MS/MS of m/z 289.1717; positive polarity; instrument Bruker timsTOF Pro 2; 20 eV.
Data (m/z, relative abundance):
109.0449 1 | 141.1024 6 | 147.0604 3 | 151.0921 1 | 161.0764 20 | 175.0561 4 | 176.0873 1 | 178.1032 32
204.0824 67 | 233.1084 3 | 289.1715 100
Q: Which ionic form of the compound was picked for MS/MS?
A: [M+H]+
Q: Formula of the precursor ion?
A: C17H22FN2O+
Q: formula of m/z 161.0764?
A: C11H10F+
Q: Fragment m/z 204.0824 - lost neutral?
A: C5H11N
Q: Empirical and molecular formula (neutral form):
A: C17H21FN2O
Q: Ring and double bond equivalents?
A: 8
Q: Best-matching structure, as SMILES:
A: O=C(NCCC1CC1)N1CC=C(c2ccccc2F)CC1
